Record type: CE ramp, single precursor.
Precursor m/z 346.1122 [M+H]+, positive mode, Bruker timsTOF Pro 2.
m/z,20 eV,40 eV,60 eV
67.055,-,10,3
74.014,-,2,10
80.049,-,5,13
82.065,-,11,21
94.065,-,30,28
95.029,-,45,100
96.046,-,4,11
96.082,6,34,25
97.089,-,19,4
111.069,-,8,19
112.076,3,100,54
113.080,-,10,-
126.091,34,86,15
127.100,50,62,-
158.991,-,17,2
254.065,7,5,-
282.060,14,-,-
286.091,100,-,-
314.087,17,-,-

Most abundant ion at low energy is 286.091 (C13H17FNO3S+); at high energy it is 95.029 (C6H4F+).
Q: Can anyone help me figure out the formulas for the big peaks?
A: 314.087 C14H17FNO4S+, 286.091 C13H17FNO3S+, 282.060 C13H13FNO3S+, 127.100 C7H13NO+, 126.091 C7H12NO+, 112.076 C6H10NO+, 111.069 C6H9NO+, 97.089 C6H11N+
Q: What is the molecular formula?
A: C15H20FNO5S
Q: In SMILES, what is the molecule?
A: COCC1(C(=O)OC)CCCCN1S(=O)(=O)c1cccc(F)c1
